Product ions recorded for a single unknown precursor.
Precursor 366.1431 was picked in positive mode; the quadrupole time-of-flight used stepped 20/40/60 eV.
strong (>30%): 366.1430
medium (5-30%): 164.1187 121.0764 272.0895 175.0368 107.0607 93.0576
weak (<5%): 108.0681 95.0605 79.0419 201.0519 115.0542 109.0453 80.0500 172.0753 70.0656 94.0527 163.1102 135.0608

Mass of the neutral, [M+H]+ basis: 366.1431 - 1.0073 = 365.1358 Da
We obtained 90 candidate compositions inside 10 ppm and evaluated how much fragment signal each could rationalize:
C13H16FN9O3 -0.5 ppm, 100%
C19H22F2NO2P +0.6 ppm, 100%
C18H18F3N3O2 +2.0 ppm, 100%
C18H21F2N3OS -4.2 ppm, 100%
Fragment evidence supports C18H18F3N3O2 and C13H16FN9O3 equally; accepted formula C18H18F3N3O2 at +2.0 ppm with RDBE 10.
Explained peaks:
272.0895 C13H13F3NO2+, loss of C5H6N2
175.0368 C8H6F3O+, loss of C10H13N3O
164.1187 C9H14N3+, loss of C9H5F3O2
121.0764 C7H9N2+, loss of C11H10F3NO2
107.0607 C6H7N2+, loss of C12H12F3NO2
Cleaved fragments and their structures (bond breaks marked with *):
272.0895 *CCN(CC*)C(=O)Cc1ccc(OC(F)(F)F)cc1
175.0368 *Cc1ccc(OC(F)(F)F)cc1
164.1187 *N1CCN(c2ccncc2)CC1
What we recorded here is 1-[4-(pyridin-4-yl)piperazin-1-yl]-2-[4-(trifluoromethoxy)phenyl]ethan-1-one, with formula C18H18F3N3O2 and SMILES O=C(Cc1ccc(OC(F)(F)F)cc1)N1CCN(c2ccncc2)CC1.
